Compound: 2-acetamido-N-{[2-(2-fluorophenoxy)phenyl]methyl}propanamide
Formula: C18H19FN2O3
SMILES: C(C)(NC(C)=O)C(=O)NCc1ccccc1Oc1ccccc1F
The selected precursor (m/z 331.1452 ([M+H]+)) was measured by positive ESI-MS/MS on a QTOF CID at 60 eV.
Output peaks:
strong (>30%): 152.063 [C12H8+] 153.070 [C12H9+]
medium (5-30%): 127.055 133.045 151.055 171.061 [C12H8F+] 173.075 [C12H10F+] 181.065 [C13H9O+] 183.061 [C13H8F+] 199.056 [C13H8FO+] 201.071 [C13H10FO+]
